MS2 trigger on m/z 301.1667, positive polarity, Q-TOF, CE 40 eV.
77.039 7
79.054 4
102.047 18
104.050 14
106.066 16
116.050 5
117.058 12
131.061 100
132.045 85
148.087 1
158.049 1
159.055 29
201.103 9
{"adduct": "[M+H]+", "candidate_formulas": "C11H23F3N4S (-0.4 ppm), C16H20N4O2 (+2.7 ppm), C8H24N6O4S (+4.8 ppm), C10H22F2N4O4 (-5.0 ppm), C11H20F4N4O (+7.0 ppm); 25 CHNOPSFCl formulas within 10 ppm", "formula": "C16H20N4O2", "fragments": "159.055 C9H7N2O+; 132.045 C8H6NO+; 131.061 C8H7N2+; 106.066 C7H8N+; 104.050 C7H6N+", "diagnostic_ions": "77.039 = phenyl", "smiles": "CCCc1nc(C(NC(=O)NC2CC2)c2ccccc2)no1", "name": "3-cyclopropyl-1-[phenyl(5-propyl-1,2,4-oxadiazol-3-yl)methyl]urea"}
